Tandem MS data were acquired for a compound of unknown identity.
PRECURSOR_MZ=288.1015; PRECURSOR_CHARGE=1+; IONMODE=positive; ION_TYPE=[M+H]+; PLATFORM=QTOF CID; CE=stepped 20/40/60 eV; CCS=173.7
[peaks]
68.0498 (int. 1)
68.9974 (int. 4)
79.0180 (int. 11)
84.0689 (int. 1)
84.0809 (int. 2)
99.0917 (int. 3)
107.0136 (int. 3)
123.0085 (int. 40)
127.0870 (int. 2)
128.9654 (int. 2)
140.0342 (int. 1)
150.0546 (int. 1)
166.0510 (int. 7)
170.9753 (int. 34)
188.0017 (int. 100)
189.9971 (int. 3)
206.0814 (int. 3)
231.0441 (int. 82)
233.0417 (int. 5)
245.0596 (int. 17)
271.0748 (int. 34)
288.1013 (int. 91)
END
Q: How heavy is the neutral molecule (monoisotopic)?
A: 287.0940
Q: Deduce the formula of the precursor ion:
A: C11H18N3O4S+
Q: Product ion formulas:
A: 231.0441 C8H11N2O4S+, 188.0017 C6H6NO4S+, 170.9753 C6H3O4S+
Q: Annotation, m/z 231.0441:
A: C8H11N2O4S+
Q: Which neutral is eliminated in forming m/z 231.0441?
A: C3H7N
Q: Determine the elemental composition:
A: C11H17N3O4S
Q: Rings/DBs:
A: 5
Q: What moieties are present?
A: amide, secondary amine, sulfonamide, piperazine, furan
Q: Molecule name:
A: 2-methyl-5-(3-methylpiperazine-1-carbonyl)furan-3-sulfonamide
Q: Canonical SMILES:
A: o1c(C(=O)N2CCNC(C)C2)cc(S(N)(=O)=O)c1C
